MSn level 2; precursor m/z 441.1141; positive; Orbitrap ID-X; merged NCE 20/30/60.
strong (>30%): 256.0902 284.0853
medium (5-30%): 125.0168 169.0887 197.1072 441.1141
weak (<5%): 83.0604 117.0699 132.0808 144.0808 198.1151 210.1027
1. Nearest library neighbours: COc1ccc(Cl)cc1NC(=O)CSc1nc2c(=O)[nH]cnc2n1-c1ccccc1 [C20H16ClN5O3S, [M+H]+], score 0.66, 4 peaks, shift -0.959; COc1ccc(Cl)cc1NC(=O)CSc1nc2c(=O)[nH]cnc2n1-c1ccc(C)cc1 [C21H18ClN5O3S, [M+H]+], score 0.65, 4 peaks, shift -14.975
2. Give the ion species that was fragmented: [M+H]+
3. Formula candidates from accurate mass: C15H28F3O5PS2 (+0.1 ppm), C22H21ClN4O2S (-1.3 ppm), C14H23Cl2FN8OS (-1.9 ppm), C24H22Cl2N2O2 (+2.2 ppm), C17H23F3N2O4S2 (+3.8 ppm); 150 CHNOPSFCl formulas within 5 ppm
4. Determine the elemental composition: C22H21ClN4O2S
5. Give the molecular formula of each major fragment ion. 284.0853 C15H14N3OS+; 256.0902 C14H14N3S+; 210.1027 C13H12N3+; 125.0168 C5H5N2S+; 117.0699 C9H9+
6. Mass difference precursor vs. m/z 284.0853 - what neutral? C7H8ClNO
7. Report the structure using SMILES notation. COc1ccc(Cl)cc1NC(=O)CSc1nccc(N2CCc3ccccc3C2)n1
